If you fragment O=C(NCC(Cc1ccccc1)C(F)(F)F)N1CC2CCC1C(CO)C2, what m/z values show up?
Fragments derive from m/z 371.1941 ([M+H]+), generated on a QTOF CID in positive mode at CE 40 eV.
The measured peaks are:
HIGH, > 30 %: 79.055 [C6H7+] 107.086 [C8H11+] 124.113 [C8H14N+] 142.123 [C8H16NO+]. MID, 5–30 %: 81.070 [C6H9+] 91.055 [C7H7+] 93.070 [C7H9+] 95.086 [C7H11+] 105.070 [C8H9+] 150.092 [C9H12NO+] 168.102 [C9H14NO2+] 371.195 [C19H26F3N2O2+].
